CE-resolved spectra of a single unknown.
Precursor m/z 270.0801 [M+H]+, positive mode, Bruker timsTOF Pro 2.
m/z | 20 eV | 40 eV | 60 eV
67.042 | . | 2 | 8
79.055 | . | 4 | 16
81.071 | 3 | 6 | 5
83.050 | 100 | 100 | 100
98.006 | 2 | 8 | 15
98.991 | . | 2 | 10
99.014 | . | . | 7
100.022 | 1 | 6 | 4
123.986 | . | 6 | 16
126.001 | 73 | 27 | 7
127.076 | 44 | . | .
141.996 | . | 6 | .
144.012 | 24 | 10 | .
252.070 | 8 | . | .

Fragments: 144.012 C5H6NO2S+, 127.076 C7H11O2+, 126.001 C5H4NOS+, 123.986 C5H2NOS+, 98.006 C4H4NS+, 83.050 C5H7O+, 79.055 C6H7+
Formula: C12H15NO4S
Smiles: O=C(CC1CCOCC1)Nc1cc(C(=O)O)cs1
